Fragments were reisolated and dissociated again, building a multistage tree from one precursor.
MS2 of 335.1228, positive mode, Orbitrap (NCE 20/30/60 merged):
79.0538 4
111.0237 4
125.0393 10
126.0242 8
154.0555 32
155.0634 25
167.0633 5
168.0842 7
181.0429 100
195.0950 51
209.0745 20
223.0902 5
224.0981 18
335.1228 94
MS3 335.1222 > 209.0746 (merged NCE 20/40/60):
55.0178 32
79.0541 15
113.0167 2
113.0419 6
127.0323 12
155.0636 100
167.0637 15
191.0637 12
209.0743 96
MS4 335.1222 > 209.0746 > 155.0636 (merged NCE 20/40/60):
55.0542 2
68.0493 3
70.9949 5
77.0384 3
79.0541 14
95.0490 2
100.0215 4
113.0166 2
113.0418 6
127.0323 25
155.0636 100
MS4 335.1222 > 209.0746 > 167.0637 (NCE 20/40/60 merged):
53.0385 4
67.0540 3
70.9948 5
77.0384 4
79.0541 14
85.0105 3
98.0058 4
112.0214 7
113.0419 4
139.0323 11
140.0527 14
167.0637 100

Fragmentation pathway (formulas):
C17H20FN2O2S+ -(C7H7FO)-> C10H13N2OS+ -(C3H2O)-> C7H11N2S+
C17H20FN2O2S+ -(C7H7FO)-> C10H13N2OS+ -(C2H2O)-> C8H11N2S+
adduct: [M+H]+
formula: C17H19FN2O2S
smiles: CCC(Oc1ccc(F)cc1)C(=O)Nc1nc2c(s1)CCCC2
